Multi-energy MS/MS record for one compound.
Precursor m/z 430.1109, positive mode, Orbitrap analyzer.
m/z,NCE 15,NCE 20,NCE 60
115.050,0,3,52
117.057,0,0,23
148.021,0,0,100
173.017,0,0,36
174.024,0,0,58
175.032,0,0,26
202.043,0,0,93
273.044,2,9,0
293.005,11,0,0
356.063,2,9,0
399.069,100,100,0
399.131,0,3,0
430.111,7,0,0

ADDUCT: [M+H]+
FORMULA: C18H19N7O2S2
SMILES: CNC(=O)NC(=O)CSc1nnc(CSc2ccc(C)nn2)n1-c1ccccc1
